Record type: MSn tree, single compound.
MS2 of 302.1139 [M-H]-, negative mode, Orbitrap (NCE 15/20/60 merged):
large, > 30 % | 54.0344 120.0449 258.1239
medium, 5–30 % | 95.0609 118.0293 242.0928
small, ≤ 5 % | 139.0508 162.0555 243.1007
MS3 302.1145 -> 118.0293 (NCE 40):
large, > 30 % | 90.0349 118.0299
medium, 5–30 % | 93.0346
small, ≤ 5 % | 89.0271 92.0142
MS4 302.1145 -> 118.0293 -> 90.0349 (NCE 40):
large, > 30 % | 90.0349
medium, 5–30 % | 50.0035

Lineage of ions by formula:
C15H16N3O4- -(C8H12N2O3)-> C7H4NO- -(CO)-> C6H4N-
FORMULA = C15H17N3O4
SMILES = COc1ccc(C(NC(=O)c2cc(C)nn2C)C(=O)O)cc1
